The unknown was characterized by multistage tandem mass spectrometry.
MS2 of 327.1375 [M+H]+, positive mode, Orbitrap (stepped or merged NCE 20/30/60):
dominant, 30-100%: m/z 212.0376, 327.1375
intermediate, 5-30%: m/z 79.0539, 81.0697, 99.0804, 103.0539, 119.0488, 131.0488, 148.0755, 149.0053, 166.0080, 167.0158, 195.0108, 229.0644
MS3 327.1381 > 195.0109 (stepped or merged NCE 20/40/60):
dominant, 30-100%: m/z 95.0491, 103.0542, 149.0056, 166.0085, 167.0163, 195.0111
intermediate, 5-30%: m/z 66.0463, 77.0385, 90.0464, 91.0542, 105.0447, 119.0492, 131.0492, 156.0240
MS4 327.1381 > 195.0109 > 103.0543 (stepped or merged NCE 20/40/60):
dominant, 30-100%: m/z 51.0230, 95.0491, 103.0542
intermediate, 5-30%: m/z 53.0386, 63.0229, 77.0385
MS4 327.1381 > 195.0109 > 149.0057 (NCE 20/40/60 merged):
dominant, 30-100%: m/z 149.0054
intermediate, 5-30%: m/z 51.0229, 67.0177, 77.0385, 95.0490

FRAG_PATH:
C15H23N2O4S+ -(C6H16N2O)-> C9H7O3S+ -(CO3S)-> C8H7+
C15H23N2O4S+ -(C6H16N2O)-> C9H7O3S+ -(CH2O2)-> C8H5OS+
Empirical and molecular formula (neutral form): C15H22N2O4S
Top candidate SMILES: Cc1cc(C(=O)NC2CCCOCC2)cc(S(N)(=O)=O)c1C
